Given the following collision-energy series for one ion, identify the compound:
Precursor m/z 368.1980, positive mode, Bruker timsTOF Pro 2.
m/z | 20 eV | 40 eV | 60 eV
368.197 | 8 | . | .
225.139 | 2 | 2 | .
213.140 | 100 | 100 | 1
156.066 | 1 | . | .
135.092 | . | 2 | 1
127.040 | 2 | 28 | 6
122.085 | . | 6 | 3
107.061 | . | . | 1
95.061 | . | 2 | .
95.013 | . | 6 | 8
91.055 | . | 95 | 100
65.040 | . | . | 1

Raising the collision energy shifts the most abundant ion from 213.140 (C14H17N2+) to 91.055 (C7H7+).
Precursor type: [M+H]+. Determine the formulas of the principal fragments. 213.140 C14H17N2+, 127.040 C6H7O3+, 91.055 C7H7+. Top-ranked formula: C21H25N3O3. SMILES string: COC(=O)C1(C(=O)N2CC(C)(C)C2c2nccn2Cc2ccccc2)CC1.
